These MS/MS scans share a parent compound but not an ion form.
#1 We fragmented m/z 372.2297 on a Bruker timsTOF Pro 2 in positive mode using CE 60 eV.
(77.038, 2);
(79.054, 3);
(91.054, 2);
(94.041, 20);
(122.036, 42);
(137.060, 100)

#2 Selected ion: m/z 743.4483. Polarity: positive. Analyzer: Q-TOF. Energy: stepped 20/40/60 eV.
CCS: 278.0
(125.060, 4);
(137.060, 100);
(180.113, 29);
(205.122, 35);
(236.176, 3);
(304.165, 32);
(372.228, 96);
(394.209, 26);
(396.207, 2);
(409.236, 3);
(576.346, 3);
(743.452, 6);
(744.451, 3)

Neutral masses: 371.2224 from 372.2297 as [M+H]+, 371.2205 from 743.4483 as [2M+H]+.
1. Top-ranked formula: C21H29N3O3
2. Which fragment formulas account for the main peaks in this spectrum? from the [2M+H]+ precursor, 372.228 C21H30N3O3+; 304.165 C16H22N3O3+; 205.122 C13H17O2+; 180.113 C9H14N3O+; 137.060 C8H9O2+
3. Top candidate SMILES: COc1cc(CNC(=O)NC2CCCCC2C#N)ccc1OC1CCCC1
